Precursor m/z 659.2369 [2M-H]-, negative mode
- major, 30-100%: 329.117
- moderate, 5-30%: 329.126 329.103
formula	C18H14N6O
fragments	329.117 C18H13N6O-
instrument	Bruker timsTOF Pro 2
collision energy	40 eV
ccs	258.5
